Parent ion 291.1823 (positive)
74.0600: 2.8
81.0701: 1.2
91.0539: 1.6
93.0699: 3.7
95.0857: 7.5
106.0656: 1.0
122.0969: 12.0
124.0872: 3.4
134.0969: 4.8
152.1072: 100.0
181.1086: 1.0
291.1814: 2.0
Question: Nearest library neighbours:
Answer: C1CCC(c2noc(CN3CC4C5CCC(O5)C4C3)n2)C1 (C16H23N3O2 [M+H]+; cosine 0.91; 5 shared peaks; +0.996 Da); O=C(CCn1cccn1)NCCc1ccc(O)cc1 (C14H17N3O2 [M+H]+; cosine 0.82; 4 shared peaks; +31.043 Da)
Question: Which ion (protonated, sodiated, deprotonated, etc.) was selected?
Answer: [M+H]+
Question: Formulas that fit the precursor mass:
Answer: C12H23FN4O3 (-1.4 ppm), C15H22N4O2 (+2.6 ppm), C10H23ClN8 (+5.5 ppm), C10H22F4N4O (+7.1 ppm); 12 CHNOPSFCl formulas within 10 ppm
Question: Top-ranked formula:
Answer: C15H22N4O2
Question: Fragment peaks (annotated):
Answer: 152.1072 C9H14NO+; 134.0969 C9H12N+; 124.0872 C6H10N3+; 122.0969 C8H12N+; 95.0857 C7H11+; 93.0699 C7H9+
Question: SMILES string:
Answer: C1CC2OC1C1CN(CC(=O)Nc3c(C)n[nH]c3C)CC21
Question: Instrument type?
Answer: Bruker timsTOF Pro 2
Question: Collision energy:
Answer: 40 eV
Question: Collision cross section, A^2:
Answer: 171.6
